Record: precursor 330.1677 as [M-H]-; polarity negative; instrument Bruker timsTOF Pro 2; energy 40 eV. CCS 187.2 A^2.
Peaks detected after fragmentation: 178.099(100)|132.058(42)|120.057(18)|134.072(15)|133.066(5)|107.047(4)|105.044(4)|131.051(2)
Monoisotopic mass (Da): 331.1757
What's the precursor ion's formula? C15H20N7O2-
Peak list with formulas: 178.099 C9H12N3O-, 134.072 C7H8N3-, 132.058 C7H6N3-, 120.057 C6H6N3-, 107.047 C5H5N3-
Fragment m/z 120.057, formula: C6H6N3-
Name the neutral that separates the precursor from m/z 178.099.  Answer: C6H8N4O
Top-ranked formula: C15H21N7O2
Rings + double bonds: 9
What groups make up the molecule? urea, pyridine, morpholine
Report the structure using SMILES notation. CCn1cnnc1CNC(=O)Nc1ccc(N2CCOCC2)nc1
